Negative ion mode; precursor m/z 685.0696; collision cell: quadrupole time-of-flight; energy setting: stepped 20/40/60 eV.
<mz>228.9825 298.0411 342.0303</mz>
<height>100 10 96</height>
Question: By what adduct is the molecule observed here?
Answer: [2M-H]-
Question: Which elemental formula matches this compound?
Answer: C15H15Cl2NO4
Question: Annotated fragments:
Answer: 342.0303 C15H14Cl2NO4-, 298.0411 C14H14Cl2NO2-
Question: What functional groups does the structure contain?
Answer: carboxylic acid; amide; benzene ring; morpholine; aryl chloride
Question: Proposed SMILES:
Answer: C1(C(=O)N2CCOCC2C(=O)O)CC1c1cc(Cl)cc(Cl)c1
